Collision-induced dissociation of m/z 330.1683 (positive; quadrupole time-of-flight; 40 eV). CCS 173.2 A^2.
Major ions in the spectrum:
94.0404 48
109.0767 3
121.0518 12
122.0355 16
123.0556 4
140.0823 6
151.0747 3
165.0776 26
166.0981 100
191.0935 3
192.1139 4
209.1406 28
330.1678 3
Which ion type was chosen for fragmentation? [M+H]+. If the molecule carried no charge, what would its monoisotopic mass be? 329.1600. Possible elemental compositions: C9H25Cl2N9 (+0.1 ppm), C15H19N7O2 (+3.0 ppm), C8H24FN9S2 (+9.1 ppm); 40 CHNOPSFCl formulas within 10 ppm. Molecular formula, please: C15H19N7O2. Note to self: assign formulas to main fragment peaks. 209.1406 C10H17N4O+, 166.0981 C8H12N3O+, 165.0776 C7H9N4O+, 122.0355 C5H4N3O+, 94.0404 C4H4N3+. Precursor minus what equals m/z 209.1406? C5H3N3O. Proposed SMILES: n1c(OC)cc(C)nc1N1CCN(C(=O)c2nccnc2N)CC1. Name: 3-[4-(4-methoxy-6-methylpyrimidin-2-yl)piperazine-1-carbonyl]pyrazin-2-amine.
